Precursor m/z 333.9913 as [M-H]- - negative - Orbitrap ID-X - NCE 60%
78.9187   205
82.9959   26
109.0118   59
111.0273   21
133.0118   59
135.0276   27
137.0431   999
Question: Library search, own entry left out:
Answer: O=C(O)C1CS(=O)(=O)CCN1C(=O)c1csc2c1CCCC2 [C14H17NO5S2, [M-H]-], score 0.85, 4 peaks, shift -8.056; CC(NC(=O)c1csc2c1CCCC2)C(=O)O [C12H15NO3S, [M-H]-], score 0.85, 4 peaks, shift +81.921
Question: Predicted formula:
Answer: C15H14BrNOS
Question: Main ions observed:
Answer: 137.0431 C8H9S-; 133.0118 C8H5S-; 109.0118 C6H5S-; 78.9187 Br-
Question: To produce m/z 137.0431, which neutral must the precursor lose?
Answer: C7H4BrNO
Question: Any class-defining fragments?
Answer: 78.9187 = bromide
Question: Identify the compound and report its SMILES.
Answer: O=C(Nc1ccc(Br)cc1)c1cc2c(s1)CCCC2
